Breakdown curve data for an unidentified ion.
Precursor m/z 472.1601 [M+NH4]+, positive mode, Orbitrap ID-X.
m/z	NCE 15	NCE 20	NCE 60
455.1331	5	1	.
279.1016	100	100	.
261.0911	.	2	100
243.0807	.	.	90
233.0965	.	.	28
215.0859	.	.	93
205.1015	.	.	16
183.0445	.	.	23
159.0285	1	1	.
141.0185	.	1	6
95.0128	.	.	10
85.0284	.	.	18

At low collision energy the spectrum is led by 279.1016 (C18H15O3+); at high energy, 261.0911 (C18H13O2+) takes over.
What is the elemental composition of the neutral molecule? C24H22O9. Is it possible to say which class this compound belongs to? Benzenoids > Benzene and substituted derivatives > Terphenyls. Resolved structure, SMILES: O=C(O)C1OC(Oc2c(-c3ccccc3)cc(O)c(-c3ccccc3)c2O)C(O)C(O)C1O. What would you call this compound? Echoside C.
